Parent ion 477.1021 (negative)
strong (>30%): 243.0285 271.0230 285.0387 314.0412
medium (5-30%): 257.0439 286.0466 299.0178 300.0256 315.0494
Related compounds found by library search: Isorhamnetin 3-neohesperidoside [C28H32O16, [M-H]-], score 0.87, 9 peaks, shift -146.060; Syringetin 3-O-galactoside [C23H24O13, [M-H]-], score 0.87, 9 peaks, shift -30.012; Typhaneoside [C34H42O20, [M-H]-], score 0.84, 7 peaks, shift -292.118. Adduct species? [M-H]-. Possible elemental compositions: C22H22O12 (-3.7 ppm), C10H20ClF5N8O6 (-4.3 ppm), C24H25ClF2N2S2 (-4.6 ppm); 218 CHNOPSFCl formulas within 5 ppm. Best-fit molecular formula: C22H22O12. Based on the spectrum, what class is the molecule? Phenylpropanoids and polyketides > Flavonoids > Flavonoid glycosides. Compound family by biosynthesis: Shikimates and Phenylpropanoids > Flavonoids. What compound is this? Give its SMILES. COc1cc(-c2oc3cc(O)cc(O)c3c(=O)c2OC2OC(CO)C(O)C(O)C2O)ccc1O. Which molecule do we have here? Isorhamnetin 3-galactoside. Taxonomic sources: Ginkgo biloba, Brassica rapa and 66 more. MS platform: Orbitrap ID-X. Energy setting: NCE 45%.
